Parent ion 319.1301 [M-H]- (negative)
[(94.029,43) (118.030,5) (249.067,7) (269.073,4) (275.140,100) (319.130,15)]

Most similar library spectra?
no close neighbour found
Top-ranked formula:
C16H20N2O5
Identify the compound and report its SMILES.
O=C(O)C1CCCN(C(=O)c2ccnc(OC3CCOC3)c2)C1
Which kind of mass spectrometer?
Orbitrap ID-X
CE:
30% (normalized)
